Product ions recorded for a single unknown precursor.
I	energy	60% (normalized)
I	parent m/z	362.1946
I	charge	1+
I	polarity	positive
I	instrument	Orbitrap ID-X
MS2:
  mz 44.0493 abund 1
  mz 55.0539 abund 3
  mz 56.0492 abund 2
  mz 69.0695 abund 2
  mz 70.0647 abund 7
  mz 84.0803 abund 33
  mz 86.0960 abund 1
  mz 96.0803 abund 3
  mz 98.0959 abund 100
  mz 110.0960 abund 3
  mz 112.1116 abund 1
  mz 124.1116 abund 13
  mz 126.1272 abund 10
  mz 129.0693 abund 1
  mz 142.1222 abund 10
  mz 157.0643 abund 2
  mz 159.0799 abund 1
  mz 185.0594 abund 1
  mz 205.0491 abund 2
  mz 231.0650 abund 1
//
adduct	[M+H]+
neutral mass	361.1889
precursor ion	C20H28NO5+
fragments	124.1116 C8H14N+; 98.0959 C6H12N+; 84.0803 C5H10N+
diagnostic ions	84.0803 = tetrahydropyridinium (piperidine type)
formula	C20H27NO5
rdbe	8
groups	ester; alcohol; tertiary amine; benzene ring; piperidine; furan
smiles	CCOC(=O)c1oc2cccc(OCC(O)CN3CCCCC3)c2c1C
